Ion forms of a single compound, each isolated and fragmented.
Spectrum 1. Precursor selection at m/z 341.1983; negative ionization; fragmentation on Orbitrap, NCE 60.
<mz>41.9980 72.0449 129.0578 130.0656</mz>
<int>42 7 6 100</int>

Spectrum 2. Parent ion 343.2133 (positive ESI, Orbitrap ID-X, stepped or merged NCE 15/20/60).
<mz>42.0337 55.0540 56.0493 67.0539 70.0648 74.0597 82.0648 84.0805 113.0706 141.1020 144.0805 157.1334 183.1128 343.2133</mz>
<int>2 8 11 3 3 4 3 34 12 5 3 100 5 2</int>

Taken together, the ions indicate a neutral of 342.2056 from 341.1983 as [M-H]-; 342.2060 from 343.2133 as [M+H]+.
Question: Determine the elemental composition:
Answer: C19H26N4O2
Question: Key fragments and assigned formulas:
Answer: from the [M-H]- precursor, 130.0656 C9H8N-; 129.0578 C9H7N-; 72.0449 C3H6NO-; 41.9980 CNO-
Question: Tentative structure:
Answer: CC(=O)N(C)C1CCN(C(=O)NCCc2cccc3[nH]ccc23)CC1
